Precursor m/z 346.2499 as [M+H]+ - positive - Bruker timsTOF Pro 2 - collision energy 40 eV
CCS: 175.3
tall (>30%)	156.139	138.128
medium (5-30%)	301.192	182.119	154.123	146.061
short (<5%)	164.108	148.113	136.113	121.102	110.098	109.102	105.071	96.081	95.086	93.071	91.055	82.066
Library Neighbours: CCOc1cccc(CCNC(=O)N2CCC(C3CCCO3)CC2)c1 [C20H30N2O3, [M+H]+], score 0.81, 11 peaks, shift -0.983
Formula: C20H31N3O2
Precursor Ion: C20H32N3O2+
Smiles: CN(C)Cc1ccc(CNC(=O)N2CCC(C3CCCO3)CC2)cc1
